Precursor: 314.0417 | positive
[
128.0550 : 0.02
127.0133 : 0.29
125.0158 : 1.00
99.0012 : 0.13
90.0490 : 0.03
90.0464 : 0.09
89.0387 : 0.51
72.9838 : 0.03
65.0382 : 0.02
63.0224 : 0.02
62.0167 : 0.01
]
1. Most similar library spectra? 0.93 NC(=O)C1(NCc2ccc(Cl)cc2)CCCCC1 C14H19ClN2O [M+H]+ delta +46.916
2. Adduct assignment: [M+H]+
3. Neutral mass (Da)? 313.0340
4. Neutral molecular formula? C14H13ClFNO2S
5. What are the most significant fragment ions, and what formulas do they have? 125.0158 C7H6Cl+, 90.0464 C7H6+, 89.0387 C7H5+
6. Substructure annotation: sulfonamide; benzene ring; aryl fluoride; aryl chloride
7. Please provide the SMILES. c1ccc(Cl)c(CN(C)S(=O)(=O)c2cccc(F)c2)c1
8. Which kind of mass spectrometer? Bruker timsTOF Pro 2
9. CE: 60 eV
10. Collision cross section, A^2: 158.6
